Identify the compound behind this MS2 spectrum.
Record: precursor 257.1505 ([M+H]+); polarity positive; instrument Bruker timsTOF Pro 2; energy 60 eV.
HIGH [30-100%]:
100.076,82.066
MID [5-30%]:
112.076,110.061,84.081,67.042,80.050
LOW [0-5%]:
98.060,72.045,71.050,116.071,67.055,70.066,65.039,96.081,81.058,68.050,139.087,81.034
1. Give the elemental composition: C12H20N2O4
2. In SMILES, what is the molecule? NC(=O)C1(O)CCCN(C(=O)COCC2CC2)C1
